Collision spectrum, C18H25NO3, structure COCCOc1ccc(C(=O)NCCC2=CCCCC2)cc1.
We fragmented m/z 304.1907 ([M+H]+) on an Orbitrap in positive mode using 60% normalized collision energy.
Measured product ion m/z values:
#mz,Int.,assignment
59.0488,455,C3H7O+
67.0539,280,C5H7+
81.0695,25,C6H9+
95.0488,25,C6H7O+
109.1009,46,C8H13+
121.0281,999,C7H5O2+
135.0438,22,C8H7O2+
179.0703,149,C10H11O3+
